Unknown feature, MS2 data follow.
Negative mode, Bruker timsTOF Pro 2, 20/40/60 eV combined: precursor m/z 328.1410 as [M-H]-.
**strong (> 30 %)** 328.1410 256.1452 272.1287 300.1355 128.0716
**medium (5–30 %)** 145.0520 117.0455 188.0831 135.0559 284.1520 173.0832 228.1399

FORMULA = C16H19N5O3
SMILES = CC(C(=O)N1CCC(C)(C(=O)O)C1)n1nnc(-c2ccccc2)n1
